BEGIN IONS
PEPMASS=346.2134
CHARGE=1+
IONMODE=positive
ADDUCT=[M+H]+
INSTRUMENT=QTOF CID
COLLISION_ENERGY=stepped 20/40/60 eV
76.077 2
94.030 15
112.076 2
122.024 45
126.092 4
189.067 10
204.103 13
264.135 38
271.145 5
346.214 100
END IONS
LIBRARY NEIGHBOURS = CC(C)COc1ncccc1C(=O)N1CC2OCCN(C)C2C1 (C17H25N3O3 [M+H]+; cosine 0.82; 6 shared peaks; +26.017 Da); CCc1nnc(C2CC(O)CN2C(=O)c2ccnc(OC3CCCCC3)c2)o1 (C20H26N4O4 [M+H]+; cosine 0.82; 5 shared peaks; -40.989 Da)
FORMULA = C19H27N3O3
PRECURSOR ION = C19H28N3O3+
FRAGMENTS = 264.135 C13H18N3O3+, 122.024 C6H4NO2+, 94.030 C5H4NO+
SMILES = CN1CCOC2CN(C(=O)c3ccnc(OC4CCCCC4)c3)CC21
